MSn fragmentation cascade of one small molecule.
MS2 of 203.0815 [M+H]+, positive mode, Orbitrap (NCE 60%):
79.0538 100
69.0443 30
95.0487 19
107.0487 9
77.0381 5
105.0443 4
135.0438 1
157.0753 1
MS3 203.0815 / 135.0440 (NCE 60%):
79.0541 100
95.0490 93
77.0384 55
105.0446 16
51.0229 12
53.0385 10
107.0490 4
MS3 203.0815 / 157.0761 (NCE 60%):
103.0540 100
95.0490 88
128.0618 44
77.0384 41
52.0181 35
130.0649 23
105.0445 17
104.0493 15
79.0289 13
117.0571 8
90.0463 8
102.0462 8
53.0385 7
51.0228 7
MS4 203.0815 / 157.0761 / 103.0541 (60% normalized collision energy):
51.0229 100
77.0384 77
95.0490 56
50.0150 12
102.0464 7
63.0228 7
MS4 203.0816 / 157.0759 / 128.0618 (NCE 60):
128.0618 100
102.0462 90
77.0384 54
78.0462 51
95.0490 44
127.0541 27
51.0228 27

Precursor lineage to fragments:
C11H11N2O2+, minus C3H4N2 gives C8H7O2+
C11H11N2O2+, minus CH2O2 gives C10H9N2+, minus C2H2N2 gives C8H7+
C11H11N2O2+, minus CH2O2 gives C10H9N2+, minus HN2 gives C10H8+
Formula: C11H10N2O2
Smiles: O=C(O)C(c1ccccc1)n1cccn1
